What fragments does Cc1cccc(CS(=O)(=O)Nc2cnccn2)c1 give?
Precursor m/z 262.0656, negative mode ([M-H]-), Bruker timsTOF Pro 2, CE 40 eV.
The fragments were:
65.013 2
92.025 89 C4H2N3-
93.032 100
94.040 33 C4H4N3-
156.995 5 C4H3N3O2S-
Collision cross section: 158.2
